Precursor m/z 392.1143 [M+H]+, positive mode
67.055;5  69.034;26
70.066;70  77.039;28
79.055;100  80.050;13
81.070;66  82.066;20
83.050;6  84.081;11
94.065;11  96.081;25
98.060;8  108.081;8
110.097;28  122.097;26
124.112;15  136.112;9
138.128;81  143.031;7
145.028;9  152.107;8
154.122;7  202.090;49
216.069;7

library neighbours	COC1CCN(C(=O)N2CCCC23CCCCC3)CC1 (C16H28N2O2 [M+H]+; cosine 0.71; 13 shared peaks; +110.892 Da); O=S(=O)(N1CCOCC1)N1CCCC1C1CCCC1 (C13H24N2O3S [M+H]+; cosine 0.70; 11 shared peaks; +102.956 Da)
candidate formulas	C11H19F6NO7 (+1.2 ppm), C17H20F3NO4S (+1.3 ppm), C14H20Cl2FN7O (-5.2 ppm), C17H15F2N5O4 (-5.6 ppm), C12H27Cl2N5OS2 (+9.2 ppm); 143 CHNOPSFCl formulas within 10 ppm
formula	C17H20F3NO4S
fragments	202.090 C9H16NO2S+; 138.128 C9H16N+; 122.097 C8H12N+; 110.097 C7H12N+; 81.070 C6H9+; 77.039 C6H5+; 70.066 C4H8N+; 69.034 C4H5O+
smiles	CC(C)(Oc1ccc(C(F)(F)F)cc1)C(=O)N1CC(C2CS(=O)(=O)C2)C1
name	3-(1-{2-methyl-2-[4-(trifluoromethyl)phenoxy]propanoyl}azetidin-3-yl)-1lambda6-thietane-1,1-dione
instrument	Bruker timsTOF Pro 2
collision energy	60 eV
ccs	191.6
